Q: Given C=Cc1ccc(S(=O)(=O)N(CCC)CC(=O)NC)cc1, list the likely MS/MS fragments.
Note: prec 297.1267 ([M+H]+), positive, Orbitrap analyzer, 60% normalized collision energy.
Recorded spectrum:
# Peak m/z, Abund, label
41.0384, 0.06, C3H5+
43.0541, 0.07, C3H7+
44.0493, 0.15, C2H6N+
72.0804, 0.94, C4H10N+
77.0382, 0.11, C6H5+
95.0488, 0.32, 
103.0539, 1.00, C8H7+
121.0646, 0.25, 
131.0602, 0.18, 
143.0364, 0.30, 
158.0598, 0.05, 
176.0707, 0.45, 
